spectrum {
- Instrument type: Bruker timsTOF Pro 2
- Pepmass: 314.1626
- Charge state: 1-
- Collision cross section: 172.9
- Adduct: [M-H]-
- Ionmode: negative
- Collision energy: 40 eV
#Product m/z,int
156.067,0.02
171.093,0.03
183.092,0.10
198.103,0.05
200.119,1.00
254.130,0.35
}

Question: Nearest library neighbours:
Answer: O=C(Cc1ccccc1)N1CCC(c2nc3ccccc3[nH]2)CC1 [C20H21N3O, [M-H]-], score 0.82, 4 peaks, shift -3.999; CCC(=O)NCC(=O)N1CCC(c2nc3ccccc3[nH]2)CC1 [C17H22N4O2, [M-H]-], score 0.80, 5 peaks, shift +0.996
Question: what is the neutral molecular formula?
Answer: C16H21N5O2
Question: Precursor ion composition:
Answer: C16H20N5O2-
Question: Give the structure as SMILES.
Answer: c1ccc2[nH]c(C3CCN(C(=O)CCNC(N)=O)CC3)nc2c1
Question: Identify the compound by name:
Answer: {3-[4-(1H-1,3-benzodiazol-2-yl)piperidin-1-yl]-3-oxopropyl}urea
